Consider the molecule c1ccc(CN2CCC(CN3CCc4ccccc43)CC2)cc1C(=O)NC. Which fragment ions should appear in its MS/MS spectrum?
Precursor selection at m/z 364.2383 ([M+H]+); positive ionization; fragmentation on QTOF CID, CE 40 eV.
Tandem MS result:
strong (>30%): 119.049 [C8H7O+] 148.076 [C9H10NO+] 245.165 [C15H21N2O+]
medium (5-30%): 132.081 [C9H10N+]
weak (<5%): 91.055 [C7H7+] 120.081 [C8H10N+] 200.144 [C14H18N+]
Ion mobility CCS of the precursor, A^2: 183.3
